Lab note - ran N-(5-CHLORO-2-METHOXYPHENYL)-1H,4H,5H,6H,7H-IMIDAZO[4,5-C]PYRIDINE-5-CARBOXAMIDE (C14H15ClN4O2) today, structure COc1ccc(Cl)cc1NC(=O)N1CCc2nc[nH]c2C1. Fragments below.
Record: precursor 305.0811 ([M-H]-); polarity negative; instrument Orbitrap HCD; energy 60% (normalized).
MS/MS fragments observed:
mz|Abund
41.9980|9
80.0374|26
93.0451|68
107.0482|40
122.0717|100
140.9979|34
